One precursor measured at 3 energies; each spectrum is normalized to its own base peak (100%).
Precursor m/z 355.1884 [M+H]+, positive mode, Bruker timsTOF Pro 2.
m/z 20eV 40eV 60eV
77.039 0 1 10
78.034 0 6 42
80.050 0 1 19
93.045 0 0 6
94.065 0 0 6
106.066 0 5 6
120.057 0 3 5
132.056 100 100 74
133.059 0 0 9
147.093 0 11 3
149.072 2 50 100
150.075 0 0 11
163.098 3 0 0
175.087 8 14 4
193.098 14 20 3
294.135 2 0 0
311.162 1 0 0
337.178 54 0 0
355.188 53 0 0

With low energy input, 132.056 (C7H6N3+) is the prominent product ion; with high energy input, 149.072 (C8H9N2O+) is.
Q: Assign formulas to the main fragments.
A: 337.178 C18H21N6O+; 193.098 C10H13N2O2+; 175.087 C10H11N2O+; 149.072 C8H9N2O+; 147.093 C9H11N2+; 132.056 C7H6N3+; 78.034 C5H4N+
Q: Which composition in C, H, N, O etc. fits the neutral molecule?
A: C18H22N6O2
Q: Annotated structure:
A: CC1Cc2c(nn(C)c2C(=O)N(C)Cc2nnc3ccccn23)C(C)O1
